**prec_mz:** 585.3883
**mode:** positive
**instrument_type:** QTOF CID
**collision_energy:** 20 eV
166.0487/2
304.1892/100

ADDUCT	[2M+Na]+
FORMULA	C16H27NO3
GROUPS	ester, amide
SMILES	CC1CCC(C(C)C)C(OC(=O)CNC(=O)C2CC2)C1
